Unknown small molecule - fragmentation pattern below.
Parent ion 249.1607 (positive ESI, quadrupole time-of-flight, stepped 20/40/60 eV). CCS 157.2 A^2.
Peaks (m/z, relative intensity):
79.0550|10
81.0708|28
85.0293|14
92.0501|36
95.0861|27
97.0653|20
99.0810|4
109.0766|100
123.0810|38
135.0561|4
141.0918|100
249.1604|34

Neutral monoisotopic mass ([M+H]+): 249.1607 - 1.0073 = 248.1534 Da
The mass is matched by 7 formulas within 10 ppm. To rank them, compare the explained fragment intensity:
C14H20N2O2 +3.8 ppm, 89%
C11H21FN2O3 -0.8 ppm, 40%
C12H25O3P -2.9 ppm, 40%
C11H24N2O2S -9.8 ppm, 40%
C7H20N8S +1.0 ppm, 36%
m/z 92.0501 unexplained by C12H25O3P; explained by C14H20N2O2 as C6H6N+.
C14H20N2O2 (+3.8 ppm, RDBE 6) gives the best fit to the product ions.
Observed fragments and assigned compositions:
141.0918 C8H13O2+, loss of C6H8N2
123.0810 C8H11O+, loss of C6H10N2O
109.0766 C6H9N2+, loss of C8H12O2
97.0653 C6H9O+, loss of C8H12N2O
95.0861 C7H11+, loss of C7H10N2O2
92.0501 C6H6N+, loss of C8H15NO2
81.0708 C6H9+, loss of C8H12N2O2
Final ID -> Cc1ccc(NC(=O)CCC2CCCCO2)nc1 | C14H20N2O2
